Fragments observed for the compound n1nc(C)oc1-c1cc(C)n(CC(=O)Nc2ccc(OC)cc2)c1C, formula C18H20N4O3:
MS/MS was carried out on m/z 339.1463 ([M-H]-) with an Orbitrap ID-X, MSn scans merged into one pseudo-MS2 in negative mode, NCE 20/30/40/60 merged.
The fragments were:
   Product m/z      Intensity
      339.1455            100
      134.0247             82
      159.0564             34
      324.1220             27
       78.0349             26
      216.0774             23
      106.0299             20
      190.0978             19
       41.9983             17
      131.0616             14
      173.0594              7
      118.0537              6
      119.0615              6
      282.1245              6
      117.0460              5
      132.0569              4
      133.0772              4
      107.0376              3
      267.1014              2
       41.0031              2
